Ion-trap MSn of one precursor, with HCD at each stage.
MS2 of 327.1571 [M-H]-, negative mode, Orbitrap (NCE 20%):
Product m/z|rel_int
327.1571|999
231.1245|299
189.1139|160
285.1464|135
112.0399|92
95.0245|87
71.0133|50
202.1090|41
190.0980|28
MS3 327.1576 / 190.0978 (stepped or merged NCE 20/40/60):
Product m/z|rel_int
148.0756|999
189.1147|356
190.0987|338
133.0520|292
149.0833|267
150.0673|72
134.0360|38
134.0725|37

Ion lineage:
C16H19N6O2-, minus C6H7N3O gives C10H12N3O-
State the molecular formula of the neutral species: C16H20N6O2. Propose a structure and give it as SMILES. n1(-c2ncccn2)nc(C(C)C)cc1NC(=O)C1CN(C(C)=O)C1.
